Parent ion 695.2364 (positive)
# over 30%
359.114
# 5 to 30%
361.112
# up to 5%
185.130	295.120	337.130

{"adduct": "[2M+Na]+", "formula": "C17H21ClN2O3", "smiles": "O1CCN(C(C)=O)C2CN(C(=O)Cc3ccccc3Cl)CCC12", "instrument": "Bruker timsTOF Pro 2", "collision_energy": "60 eV", "ccs": "240.6"}
